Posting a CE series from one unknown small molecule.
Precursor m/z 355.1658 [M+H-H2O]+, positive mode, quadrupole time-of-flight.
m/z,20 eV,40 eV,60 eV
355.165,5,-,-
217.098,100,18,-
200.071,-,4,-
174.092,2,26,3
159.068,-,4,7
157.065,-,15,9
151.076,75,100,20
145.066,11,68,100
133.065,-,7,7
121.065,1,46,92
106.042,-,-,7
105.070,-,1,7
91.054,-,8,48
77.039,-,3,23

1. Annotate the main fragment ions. 174.092 C11H12NO+; 157.065 C11H9O+; 151.076 C9H11O2+; 145.066 C10H9O+; 121.065 C8H9O+; 91.054 C7H7+; 77.039 C6H5+
2. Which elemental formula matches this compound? C20H24N2O5
3. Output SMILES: COc1cc(CNC2CCN(C(=O)c3ccoc3)CC2)cc2c1OCCO2
